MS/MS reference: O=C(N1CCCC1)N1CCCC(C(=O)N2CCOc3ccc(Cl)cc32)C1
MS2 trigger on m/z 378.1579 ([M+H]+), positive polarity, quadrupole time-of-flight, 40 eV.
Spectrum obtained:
mz | I(rel) | ion
84.0815 | 61 | C5H10N+
94.0662 | 91 | C6H8N+
98.0608 | 999 | C5H8NO+
110.0605 | 90 | C6H8NO+
138.0554 | 31 | C7H8NO2+
168.0217 | 168 | C8H7ClNO+
181.1342 | 272 | C10H17N2O+
182.0374 | 77 | C9H9ClNO+
196.0163 | 146 | C9H7ClNO2+
209.0233 | 23 | 
209.1291 | 806 | C11H17N2O2+
222.0322 | 223 | C11H9ClNO2+
223.0303 | 75 | 
225.0424 | 21 | 
237.0435 | 52 | C11H10ClN2O2+
263.0592 | 43 | C13H12ClN2O2+
264.0791 | 190 | C14H15ClNO2+
279.0899 | 68 | C14H16ClN2O2+
307.0858 | 49 | C15H16ClN2O3+
